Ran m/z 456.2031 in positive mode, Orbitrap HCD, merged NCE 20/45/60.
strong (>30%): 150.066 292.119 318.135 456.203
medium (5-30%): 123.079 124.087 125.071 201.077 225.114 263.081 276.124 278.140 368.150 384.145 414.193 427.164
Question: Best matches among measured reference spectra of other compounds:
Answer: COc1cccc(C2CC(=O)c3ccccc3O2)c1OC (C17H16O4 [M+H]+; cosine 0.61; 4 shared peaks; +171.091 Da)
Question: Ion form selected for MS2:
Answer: [M+H]+
Question: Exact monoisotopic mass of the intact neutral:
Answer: 455.1957
Question: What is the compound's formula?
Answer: C26H25N5O3
Question: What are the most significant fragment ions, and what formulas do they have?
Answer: 427.164 C24H21N5O3+, 414.193 C24H24N5O2+, 318.135 C18H16N5O+, 292.119 C16H14N5O+, 276.124 C16H14N5+
Question: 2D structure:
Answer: c12c(c(-c3ccccc3)nn1-c1nc(C)cc(C)n1)C(c1ccc(O)c(OCC)c1)CC(=O)N2
